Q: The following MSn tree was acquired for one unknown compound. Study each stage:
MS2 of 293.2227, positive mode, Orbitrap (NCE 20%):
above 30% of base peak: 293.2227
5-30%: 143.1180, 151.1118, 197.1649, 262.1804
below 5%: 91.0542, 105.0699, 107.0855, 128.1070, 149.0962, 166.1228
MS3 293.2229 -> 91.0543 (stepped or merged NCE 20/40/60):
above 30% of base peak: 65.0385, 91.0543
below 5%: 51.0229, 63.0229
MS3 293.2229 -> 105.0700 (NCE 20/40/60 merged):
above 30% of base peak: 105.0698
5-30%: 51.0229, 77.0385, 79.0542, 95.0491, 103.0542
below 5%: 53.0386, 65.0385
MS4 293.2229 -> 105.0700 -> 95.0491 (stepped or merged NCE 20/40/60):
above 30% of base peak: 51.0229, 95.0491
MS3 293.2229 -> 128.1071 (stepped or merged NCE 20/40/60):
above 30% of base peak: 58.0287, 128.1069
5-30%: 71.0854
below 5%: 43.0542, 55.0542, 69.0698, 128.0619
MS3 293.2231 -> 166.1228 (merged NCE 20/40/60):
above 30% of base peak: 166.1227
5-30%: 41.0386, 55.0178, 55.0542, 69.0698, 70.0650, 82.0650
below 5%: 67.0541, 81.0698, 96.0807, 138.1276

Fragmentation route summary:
C17H29N2O2+ -(C10H22N2O2)-> C7H7+
C17H29N2O2+ -(C9H20N2O2)-> C8H9+
C17H29N2O2+ -(C10H15NO)-> C7H14NO+
C17H29N2O2+ -(C7H13NO)-> C10H16NO+
Ion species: [M+H]+. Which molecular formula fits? C17H28N2O2. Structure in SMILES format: CNC(=O)C1CCCC1NC1C2CCOC2C12CCCC2.
